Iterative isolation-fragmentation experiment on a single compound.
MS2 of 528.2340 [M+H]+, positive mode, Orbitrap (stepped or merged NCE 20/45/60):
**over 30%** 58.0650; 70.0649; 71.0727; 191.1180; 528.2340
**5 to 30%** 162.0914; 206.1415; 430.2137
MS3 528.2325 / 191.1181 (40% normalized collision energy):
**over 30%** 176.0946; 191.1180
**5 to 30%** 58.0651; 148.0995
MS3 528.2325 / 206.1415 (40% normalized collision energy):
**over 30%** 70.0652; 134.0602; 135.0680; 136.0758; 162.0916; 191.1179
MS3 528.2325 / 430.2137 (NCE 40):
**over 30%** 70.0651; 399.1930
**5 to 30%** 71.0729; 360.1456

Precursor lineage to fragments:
C26H29F3N7O2+, minus C15H14F3N5O gives C11H15N2O+
Q: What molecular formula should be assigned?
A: C26H28F3N7O2
Q: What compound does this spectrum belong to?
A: DCLK1-IN-1
Q: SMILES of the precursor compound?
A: COc1cc(N2CCN(C)CC2)ccc1Nc1ncc2c(n1)N(C)c1ccccc1C(=O)N2CC(F)(F)F
